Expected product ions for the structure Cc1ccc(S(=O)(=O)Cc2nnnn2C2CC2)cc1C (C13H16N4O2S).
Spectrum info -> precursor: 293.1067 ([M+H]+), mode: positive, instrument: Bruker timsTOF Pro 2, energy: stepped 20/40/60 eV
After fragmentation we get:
293.1073|0.81 C13H17N4O2S+,250.0902|0.86,210.0590|0.21,169.0324|0.51 C8H9O2S+,153.0377|0.26 C8H9OS+,146.1097|0.41,131.0865|0.27,105.0708|1.00 C8H9+,103.0549|0.18 C8H7+,91.0549|0.18 C7H7+,79.0546|0.24,77.0390|0.28 C6H5+
